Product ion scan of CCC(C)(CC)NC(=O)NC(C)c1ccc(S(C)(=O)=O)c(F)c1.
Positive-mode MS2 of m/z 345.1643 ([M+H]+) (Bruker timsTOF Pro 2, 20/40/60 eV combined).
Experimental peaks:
# large [> 30 %]
139.056,261.071
# medium [5–30 %]
91.055,109.045,201.038,345.165
# small [≤ 5 %]
111.061,119.050,122.053
CCS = 178.1
